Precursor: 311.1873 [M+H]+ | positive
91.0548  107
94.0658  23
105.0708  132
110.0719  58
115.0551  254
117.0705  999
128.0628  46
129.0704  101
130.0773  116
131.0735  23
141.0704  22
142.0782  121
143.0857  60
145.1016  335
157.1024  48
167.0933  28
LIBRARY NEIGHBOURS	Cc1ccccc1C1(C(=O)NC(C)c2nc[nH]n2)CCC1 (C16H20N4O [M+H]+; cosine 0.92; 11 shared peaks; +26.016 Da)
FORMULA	C18H22N4O
FRAGMENTS	145.1016 C11H13+; 142.0782 C11H10+; 117.0705 C9H9+; 115.0551 C9H7+; 105.0708 C8H9+
SMILES	Cc1ccccc1C1(CNC(=O)Cn2cc(C3CC3)nn2)CC1
INSTRUMENT	Bruker timsTOF Pro 2
COLLISION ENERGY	40 eV
CCS	176.9
